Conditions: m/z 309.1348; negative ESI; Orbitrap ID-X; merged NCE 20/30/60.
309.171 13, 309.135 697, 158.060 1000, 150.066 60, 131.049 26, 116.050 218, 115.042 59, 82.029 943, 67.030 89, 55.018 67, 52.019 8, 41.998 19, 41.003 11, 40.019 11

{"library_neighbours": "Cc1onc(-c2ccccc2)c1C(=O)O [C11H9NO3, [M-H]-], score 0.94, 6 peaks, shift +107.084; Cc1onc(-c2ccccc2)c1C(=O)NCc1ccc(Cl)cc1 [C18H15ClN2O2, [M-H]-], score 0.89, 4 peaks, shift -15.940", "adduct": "[M-H]-", "neutral_mass": "310.1430", "candidate_formulas": "C12H19ClN8 (-0.1 ppm), C9H22N6O4S (-0.8 ppm), C14H24F2O3S (+2.1 ppm), C17H18N4O2 (-2.9 ppm); 17 CHNOPSFCl formulas within 5 ppm", "formula": "C17H18N4O2", "groups": "amide, benzene ring, imidazole", "smiles": "Cc1onc(-c2ccccc2)c1C(=O)NCCCn1ccnc1", "name": "N-[3-(1H-imidazol-1-yl)propyl]-5-methyl-3-phenyl-1,2-oxazole-4-carboxamide"}
